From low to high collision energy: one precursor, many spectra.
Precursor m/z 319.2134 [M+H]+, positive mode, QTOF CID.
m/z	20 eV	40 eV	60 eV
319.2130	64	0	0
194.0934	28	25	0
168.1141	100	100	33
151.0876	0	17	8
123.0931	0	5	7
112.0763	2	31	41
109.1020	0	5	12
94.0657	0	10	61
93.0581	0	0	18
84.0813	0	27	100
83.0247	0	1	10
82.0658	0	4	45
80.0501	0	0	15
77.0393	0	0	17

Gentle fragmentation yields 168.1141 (C8H14N3O+) as the main ion, while stronger fragmentation makes 84.0813 (C5H10N+) the main ion.
Fragments: 194.0934 C9H12N3O2+; 168.1141 C8H14N3O+; 151.0876 C8H11N2O+; 112.0763 C6H10NO+; 109.1020 C8H13+; 94.0657 C6H8N+; 93.0581 C6H7N+; 84.0813 C5H10N+
Formula: C17H26N4O2
Name: N-({bicyclo[2.2.1]heptan-1-yl}methyl)-4-(3-methyl-1,2,4-oxadiazol-5-yl)piperidine-1-carboxamide
Smiles: Cc1noc(C2CCN(C(=O)NCC34CCC(CC3)C4)CC2)n1
